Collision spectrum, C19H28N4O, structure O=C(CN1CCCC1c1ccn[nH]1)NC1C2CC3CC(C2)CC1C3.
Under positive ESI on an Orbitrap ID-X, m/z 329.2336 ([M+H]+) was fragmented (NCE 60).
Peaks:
**Dominant [over 30%]** 121.0759 135.1167 150.1026
**Intermediate [5 to 30%]** 79.0539 81.0444 93.0696 107.0853 133.0759
**Minor [up to 5%]** 67.0540 68.0492 70.0649 81.0696 83.0601 94.0650 95.0601 119.0602
